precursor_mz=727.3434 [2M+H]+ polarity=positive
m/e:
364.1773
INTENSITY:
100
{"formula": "C20H21N5O2", "instrument": "Bruker timsTOF Pro 2", "collision_energy": "stepped 20/40/60 eV", "ccs": "281.5"}
